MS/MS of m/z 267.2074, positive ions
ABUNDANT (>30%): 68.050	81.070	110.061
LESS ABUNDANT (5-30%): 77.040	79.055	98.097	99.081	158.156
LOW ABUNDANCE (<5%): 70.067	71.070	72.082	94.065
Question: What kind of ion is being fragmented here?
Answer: [M+H]+
Question: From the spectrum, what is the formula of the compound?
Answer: C15H26N2O2
Question: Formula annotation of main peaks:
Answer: 110.061 C6H8NO+, 98.097 C6H12N+, 81.070 C6H9+, 79.055 C6H7+, 68.050 C4H6N+
Question: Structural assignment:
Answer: CCCN(Cc1c(C)noc1C)CC1CCCCO1
Question: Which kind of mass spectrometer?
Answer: Bruker timsTOF Pro 2
Question: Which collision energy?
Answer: 60 eV
Question: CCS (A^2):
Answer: 160.8
